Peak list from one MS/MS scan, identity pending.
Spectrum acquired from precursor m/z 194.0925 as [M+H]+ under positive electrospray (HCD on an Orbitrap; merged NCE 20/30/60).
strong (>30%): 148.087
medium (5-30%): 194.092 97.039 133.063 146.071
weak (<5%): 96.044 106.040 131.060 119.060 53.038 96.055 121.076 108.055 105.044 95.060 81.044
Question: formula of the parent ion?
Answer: C9H12N3O2+
Question: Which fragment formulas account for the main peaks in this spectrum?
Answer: 148.087 C8H10N3+; 146.071 C8H8N3+; 133.063 C7H7N3+; 96.044 C5H6NO+
Question: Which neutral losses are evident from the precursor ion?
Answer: CH2O2 (formic acid (or H2O + CO)) to 148.087
Question: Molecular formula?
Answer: C9H11N3O2
Question: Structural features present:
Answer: carboxylic acid; aniline nitrogen; pyrrolidine; pyrimidine
Question: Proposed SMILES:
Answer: O=C(O)C1CCCN1c1ncccn1
